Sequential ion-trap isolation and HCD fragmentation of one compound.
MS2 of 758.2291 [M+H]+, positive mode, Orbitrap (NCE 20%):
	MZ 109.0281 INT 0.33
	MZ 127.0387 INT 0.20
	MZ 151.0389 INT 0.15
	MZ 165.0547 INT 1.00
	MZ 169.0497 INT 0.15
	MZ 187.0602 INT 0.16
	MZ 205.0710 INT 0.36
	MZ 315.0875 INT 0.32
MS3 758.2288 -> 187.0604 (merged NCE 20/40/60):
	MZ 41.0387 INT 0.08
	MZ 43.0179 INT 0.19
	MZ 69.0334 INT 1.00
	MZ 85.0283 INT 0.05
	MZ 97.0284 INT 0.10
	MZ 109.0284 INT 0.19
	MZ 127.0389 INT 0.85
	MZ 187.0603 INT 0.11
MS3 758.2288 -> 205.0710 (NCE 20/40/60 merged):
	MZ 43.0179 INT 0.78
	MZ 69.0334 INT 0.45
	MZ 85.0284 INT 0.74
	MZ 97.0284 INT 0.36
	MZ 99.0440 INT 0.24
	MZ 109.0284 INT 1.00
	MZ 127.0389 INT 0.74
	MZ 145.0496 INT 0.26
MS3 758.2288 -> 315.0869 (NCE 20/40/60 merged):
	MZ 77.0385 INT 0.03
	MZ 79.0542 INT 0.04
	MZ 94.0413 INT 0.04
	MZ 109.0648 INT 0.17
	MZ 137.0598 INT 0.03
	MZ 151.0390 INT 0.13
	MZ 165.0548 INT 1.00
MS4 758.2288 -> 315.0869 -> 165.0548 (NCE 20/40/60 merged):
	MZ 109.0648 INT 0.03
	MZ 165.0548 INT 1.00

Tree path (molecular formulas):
C36H40NO17+ -(C28H29NO12)-> C8H11O5+
C36H40NO17+ -(C28H27NO11)-> C8H13O6+
C36H40NO17+ -(C19H25NO11)-> C17H15O6+ -(C8H6O3)-> C9H9O3+
Which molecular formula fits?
C36H39NO17
Identify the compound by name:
Amidepsine I
Molecular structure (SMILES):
COc1cc(C)c(C(=O)Oc2cc(C)c(C(=O)Oc3cc(C)c(C(=O)NC(C)C(=O)O)c(O)c3)c(OC3OC(CO)C(O)C(O)C3OC(C)=O)c2)c(O)c1
